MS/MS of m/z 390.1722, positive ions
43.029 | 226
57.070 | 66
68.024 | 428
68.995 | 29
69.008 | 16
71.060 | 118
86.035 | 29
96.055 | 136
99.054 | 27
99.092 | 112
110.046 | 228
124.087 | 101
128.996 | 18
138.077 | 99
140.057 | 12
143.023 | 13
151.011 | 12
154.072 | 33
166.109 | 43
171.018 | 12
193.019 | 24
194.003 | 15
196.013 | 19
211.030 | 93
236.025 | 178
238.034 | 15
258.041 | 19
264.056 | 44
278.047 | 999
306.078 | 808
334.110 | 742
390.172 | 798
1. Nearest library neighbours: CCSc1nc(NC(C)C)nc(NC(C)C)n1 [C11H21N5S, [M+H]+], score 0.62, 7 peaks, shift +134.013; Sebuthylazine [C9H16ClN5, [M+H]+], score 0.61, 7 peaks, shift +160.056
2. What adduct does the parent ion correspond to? [M+H]+
3. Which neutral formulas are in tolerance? C14H21F6N5O (-0.3 ppm), C13H23N7O7 (-2.5 ppm), C18H29Cl2N3O2 (+3.2 ppm), C19H21F2N5O2 (-3.6 ppm); 44 CHNOPSFCl formulas within 5 ppm
4. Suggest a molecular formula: C14H21F6N5O
5. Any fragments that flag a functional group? 57.070 = butyl cation
6. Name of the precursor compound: N~2~-(sec-butyl)-N~4~,N~4~-diethyl-6-[2,2,2-trifluoro-1-(trifluoromethyl)ethoxy]-1,3,5-triazine-2,4-diamine
7. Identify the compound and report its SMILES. n1c(NC(C)CC)nc(OC(C(F)(F)F)C(F)(F)F)nc1N(CC)CC
8. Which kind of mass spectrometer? Orbitrap ID-X, MSn scans merged into one pseudo-MS2
9. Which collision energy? merged NCE 20/40/45/60
